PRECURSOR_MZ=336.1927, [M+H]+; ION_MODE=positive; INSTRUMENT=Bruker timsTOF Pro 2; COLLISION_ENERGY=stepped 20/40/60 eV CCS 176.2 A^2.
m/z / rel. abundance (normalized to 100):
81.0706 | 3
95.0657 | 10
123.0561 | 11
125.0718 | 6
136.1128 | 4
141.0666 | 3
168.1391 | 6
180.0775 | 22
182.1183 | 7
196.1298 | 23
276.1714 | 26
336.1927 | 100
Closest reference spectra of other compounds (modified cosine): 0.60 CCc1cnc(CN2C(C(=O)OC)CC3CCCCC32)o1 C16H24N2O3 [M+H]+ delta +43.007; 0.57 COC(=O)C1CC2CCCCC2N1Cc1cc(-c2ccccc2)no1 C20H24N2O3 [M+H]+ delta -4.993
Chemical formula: C17H25N3O4
Equivalents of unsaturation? 7
Annotated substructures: ester, methoxy, tertiary amine, pyrrolidine, pyrimidine
2D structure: COC(=O)C1CC2CCCCC2N1Cc1cc(=O)n(C)c(=O)n1C
